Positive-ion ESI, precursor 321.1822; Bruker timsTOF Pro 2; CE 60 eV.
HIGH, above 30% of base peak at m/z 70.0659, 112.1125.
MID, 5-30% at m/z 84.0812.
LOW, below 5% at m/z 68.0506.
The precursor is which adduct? [M+H]+. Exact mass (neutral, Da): 320.1736. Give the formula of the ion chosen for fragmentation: C17H25N2O4+. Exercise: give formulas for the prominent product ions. 112.1125 C7H14N+, 84.0812 C5H10N+, 70.0659 C4H8N+. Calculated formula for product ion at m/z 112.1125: C7H14N+. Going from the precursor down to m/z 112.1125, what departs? C10H11NO4. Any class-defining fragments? 70.0659 = pyrrolinium (proline/pyrrolidine immonium). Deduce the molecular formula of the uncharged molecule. C17H24N2O4. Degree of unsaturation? 7. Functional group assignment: carboxylic acid; amide; tertiary amine; benzene ring; pyrrolidine. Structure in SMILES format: C(CNC(=O)C1CCCN1CCC)Oc1ccc(C(=O)O)cc1.
